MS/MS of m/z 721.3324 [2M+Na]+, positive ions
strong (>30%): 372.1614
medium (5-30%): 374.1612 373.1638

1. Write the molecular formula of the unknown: C19H27NO3S
2. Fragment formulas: 372.1614 C19H27NNaO3S+
3. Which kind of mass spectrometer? Bruker timsTOF Pro 2
4. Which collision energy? 40 eV
5. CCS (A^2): 262.6
